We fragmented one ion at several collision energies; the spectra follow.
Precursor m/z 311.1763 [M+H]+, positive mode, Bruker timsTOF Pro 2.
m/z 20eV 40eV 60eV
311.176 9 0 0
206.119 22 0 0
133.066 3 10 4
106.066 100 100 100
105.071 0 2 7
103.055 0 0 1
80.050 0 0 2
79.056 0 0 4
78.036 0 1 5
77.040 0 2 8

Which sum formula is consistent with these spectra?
C19H22N2O2
Write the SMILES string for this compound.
CN(CCc1ccncc1)C(=O)CC1CCOc2ccccc21
